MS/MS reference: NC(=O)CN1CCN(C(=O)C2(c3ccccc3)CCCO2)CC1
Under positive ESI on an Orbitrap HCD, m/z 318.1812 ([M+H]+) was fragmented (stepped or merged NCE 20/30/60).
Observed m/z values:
95.0489|5 C6H7O+, 105.0332|74 C7H5O+, 144.1134|5 C6H14N3O+, 147.0806|100 C10H11O+, 318.1818|9 C17H24N3O3+
